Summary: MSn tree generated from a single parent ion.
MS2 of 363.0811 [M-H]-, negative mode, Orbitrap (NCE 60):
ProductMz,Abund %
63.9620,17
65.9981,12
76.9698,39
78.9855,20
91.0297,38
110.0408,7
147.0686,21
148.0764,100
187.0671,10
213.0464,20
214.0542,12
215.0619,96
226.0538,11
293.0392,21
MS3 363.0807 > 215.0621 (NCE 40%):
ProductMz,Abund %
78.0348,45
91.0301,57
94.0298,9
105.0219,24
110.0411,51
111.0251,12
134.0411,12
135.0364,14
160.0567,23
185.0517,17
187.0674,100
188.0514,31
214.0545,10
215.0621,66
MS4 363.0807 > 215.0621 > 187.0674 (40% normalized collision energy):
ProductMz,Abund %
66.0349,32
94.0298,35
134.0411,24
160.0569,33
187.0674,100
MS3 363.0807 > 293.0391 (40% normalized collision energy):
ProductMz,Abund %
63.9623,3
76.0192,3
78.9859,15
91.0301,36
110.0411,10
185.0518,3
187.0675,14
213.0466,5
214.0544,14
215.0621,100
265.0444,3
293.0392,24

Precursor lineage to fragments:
C17H16FN2O4S- -(C5H8O3S)-> C12H8FN2O- -(CO)-> C11H8FN2-
C17H16FN2O4S- -(CH7FO2)-> C16H9N2O2S-
{"formula": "C17H17FN2O4S", "class": "Benzoxazinones", "smiles": "CC1(C)Oc2cc(NS(C)(=O)=O)ccc2N(c2ccc(F)cc2)C1=O"}
